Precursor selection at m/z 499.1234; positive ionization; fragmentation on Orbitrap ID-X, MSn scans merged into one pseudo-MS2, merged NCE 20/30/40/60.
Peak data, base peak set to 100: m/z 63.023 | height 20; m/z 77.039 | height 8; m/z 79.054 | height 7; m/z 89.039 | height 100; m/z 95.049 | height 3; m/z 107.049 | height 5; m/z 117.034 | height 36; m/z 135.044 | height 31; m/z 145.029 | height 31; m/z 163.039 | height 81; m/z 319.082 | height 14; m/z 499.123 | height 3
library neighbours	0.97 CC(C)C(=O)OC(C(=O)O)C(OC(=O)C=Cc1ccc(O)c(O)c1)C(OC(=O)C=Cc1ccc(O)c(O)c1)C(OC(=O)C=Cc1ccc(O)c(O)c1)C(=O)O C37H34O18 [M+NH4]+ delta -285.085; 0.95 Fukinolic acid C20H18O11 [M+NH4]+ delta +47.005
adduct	[M+H-H2O]+
formula	C25H24O12
fragments	163.039 C9H7O3+; 145.029 C9H5O2+; 135.044 C8H7O2+; 117.034 C8H5O+; 89.039 C7H5+
rdbe	14
np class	Shikimates and Phenylpropanoids / Phenylpropanoids (C6-C3) / Cinnamic acids and derivatives
smiles	O=C(C=Cc1ccc(O)c(O)c1)OC1CC(O)(C(=O)O)CC(OC(=O)C=Cc2ccc(O)c(O)c2)C1O
name	Dicaffeoylquinic acid
